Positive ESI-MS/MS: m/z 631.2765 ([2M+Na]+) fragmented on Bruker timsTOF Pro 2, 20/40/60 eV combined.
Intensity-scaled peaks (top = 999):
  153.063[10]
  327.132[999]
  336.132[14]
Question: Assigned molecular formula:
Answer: C16H20N2O4
Question: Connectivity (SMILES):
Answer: C1(C(N)=O)COCCN1C(=O)COc1ccc2c(c1)CCC2
